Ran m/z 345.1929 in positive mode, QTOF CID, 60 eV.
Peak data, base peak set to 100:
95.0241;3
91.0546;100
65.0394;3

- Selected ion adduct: [M+H]+
- Computed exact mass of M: 344.1848
- Molecular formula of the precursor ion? C18H25N4O3+
- Peak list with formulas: 95.0241 C4H3N2O+, 91.0546 C7H7+
- Interpret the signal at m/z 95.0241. C4H3N2O+
- Lost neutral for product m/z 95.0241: C14H22N2O2
- Anything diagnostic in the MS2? 91.0546 = benzyl/tropylium
- Determine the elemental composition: C18H24N4O3
- From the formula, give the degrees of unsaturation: 9
- Contained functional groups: amide; alcohol; tertiary amine; benzene ring; morpholine; imidazole
- Annotation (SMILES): c1ccccc1CN1C(C)COCC1(CO)CNC(=O)c1ncc[nH]1
